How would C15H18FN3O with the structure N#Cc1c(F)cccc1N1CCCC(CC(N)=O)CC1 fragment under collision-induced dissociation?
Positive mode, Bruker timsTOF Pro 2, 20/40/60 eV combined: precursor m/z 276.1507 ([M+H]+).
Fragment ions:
67.054 4 / 77.039 4 / 79.054 4 / 95.086 4 / 122.040 4 / 123.081 7
147.036 9 / 149.052 21 / 185.063 3 / 186.066 4 / 187.068 9 / 188.081 4
198.072 14 / 199.071 14 / 200.075 20 / 213.084 4 / 214.094 4 / 215.099 100
259.125 56 / 276.151 16
